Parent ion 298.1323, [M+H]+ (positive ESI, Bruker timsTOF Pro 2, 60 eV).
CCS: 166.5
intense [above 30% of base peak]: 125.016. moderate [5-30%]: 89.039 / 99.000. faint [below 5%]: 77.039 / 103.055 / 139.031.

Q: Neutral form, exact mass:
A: 297.1244
Q: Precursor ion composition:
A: C14H21ClN3O2+
Q: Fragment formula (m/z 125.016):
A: C7H6Cl+
Q: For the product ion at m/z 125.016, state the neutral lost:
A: C7H15N3O2
Q: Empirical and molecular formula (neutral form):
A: C14H20ClN3O2
Q: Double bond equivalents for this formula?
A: 6
Q: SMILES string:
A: CC(C)C(c1ccccc1Cl)N(C)C(=O)CNC(N)=O
